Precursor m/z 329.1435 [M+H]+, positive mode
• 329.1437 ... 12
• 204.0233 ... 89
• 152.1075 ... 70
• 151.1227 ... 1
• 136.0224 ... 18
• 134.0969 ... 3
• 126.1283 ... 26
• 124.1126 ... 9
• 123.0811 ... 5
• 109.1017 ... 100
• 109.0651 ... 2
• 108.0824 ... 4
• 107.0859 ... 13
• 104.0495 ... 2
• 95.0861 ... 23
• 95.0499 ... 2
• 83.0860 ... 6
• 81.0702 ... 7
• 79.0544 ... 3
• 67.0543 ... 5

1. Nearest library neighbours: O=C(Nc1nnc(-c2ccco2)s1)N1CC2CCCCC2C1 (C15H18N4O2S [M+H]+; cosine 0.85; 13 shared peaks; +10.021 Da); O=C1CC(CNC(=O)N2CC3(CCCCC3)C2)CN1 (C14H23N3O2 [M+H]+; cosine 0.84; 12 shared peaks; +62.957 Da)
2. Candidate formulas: C17H20N4OS (+1.3 ppm), C11H22F2N4O3S (-5.6 ppm), C18H21N2O2P (+6.6 ppm), C13H26ClFN2O2S (-7.7 ppm), C17H17FN4O2 (+8.1 ppm); 49 CHNOPSFCl formulas within 10 ppm
3. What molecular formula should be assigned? C17H20N4OS
4. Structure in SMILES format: O=C(Nc1nc(-c2ccccc2)ns1)N1CC2CCCCC2C1
5. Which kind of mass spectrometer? Bruker timsTOF Pro 2
6. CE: 40 eV
7. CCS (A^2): 182.8
